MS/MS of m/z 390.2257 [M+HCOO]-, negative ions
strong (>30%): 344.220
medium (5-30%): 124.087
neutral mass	345.2277
candidate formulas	C17H27N7O (-0.6 ppm), C17H35N3S2 (+0.7 ppm), C22H29F2N (+2.0 ppm), C16H31N3O5 (+3.3 ppm), C14H28FN7O2 (-3.9 ppm); 8 CHNOPSFCl formulas within 5 ppm
formula	C17H27N7O
fragments	344.220 C17H26N7O-, 124.087 C6H10N3-
smiles	CCCn1nccc1NC(=O)NC1CCCN(c2cc(C)nn2C)C1
instrument	Orbitrap ID-X
collision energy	NCE 15
